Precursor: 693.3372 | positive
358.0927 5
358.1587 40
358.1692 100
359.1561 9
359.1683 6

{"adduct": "[2M+Na]+", "formula": "C19H21N5O", "rdbe": "12", "instrument": "Bruker timsTOF Pro 2", "collision_energy": "60 eV", "ccs": "276.1"}
